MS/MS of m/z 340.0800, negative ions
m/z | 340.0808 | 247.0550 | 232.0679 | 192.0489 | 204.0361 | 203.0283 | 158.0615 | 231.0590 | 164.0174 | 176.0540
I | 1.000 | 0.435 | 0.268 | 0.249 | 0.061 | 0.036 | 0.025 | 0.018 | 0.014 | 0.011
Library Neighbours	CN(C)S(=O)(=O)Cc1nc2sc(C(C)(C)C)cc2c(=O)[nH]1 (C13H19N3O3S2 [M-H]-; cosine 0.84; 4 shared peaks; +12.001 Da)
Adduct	[M-H]-
Neutral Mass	341.0868
Formula	C14H19N3O3S2
Fragments	232.0679 C12H12N2OS-; 204.0361 C10H8N2OS-; 203.0283 C10H7N2OS-
Smiles	s1c2c(c3c(=O)[nH]c(CS(=O)(=O)N(C)C)nc13)CCCCC2
Instrument	Bruker timsTOF Pro 2
Collision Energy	20/40/60 eV combined
Ccs	178.5
